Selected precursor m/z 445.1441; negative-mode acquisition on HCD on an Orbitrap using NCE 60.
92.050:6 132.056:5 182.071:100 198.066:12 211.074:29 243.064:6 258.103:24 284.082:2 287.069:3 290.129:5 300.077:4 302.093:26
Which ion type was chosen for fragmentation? [M+Cl]-
Elemental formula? C25H22N4O2
Which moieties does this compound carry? amide, methoxy, benzene ring, imidazole
Proposed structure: c1cccc(NC(=O)C2=C(C)Nc3nc4ccccc4n3C2c2ccccc2OC)c1
